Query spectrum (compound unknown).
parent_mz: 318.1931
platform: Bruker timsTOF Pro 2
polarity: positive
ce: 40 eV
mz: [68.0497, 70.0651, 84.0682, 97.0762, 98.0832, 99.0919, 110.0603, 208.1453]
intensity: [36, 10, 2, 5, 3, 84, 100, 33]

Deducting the [M+H]+ adduct from the precursor gives 318.1931 - 1.0073 = 317.1858 Da.
Mass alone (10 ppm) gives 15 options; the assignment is C16H23N5O2, error +2.0 ppm, RDBE 8.
Top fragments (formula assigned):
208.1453 C11H18N3O+, loss of C5H6N2O
110.0603 C6H8NO+, loss of C10H16N4O
99.0919 C5H11N2+, loss of C11H13N3O2
98.0832 C5H10N2+, loss of C11H14N3O2
97.0762 C5H9N2+, loss of C11H15N3O2
70.0651 C4H8N+, loss of C12H16N4O2
68.0497 C4H6N+, loss of C12H18N4O2
Rough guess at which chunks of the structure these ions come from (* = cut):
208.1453 *CN1CCN(Cc2c(C)noc2C)CC1
110.0603 *Cc1c(C)noc1C
Output: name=1-[(5-cyclopropyl-1,3,4-oxadiazol-2-yl)methyl]-4-[(3,5-dimethyl-1,2-oxazol-4-yl)methyl]piperazine; formula=C16H23N5O2; smiles=Cc1noc(C)c1CN1CCN(Cc2nnc(C3CC3)o2)CC1
